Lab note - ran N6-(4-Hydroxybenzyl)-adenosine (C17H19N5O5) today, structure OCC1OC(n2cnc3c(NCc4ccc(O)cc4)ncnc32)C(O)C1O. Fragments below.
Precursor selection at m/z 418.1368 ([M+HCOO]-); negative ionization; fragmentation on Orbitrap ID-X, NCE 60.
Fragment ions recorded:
Large: m/z 134.0468
Medium: m/z 44.9978
Small: m/z 240.0883,266.0885
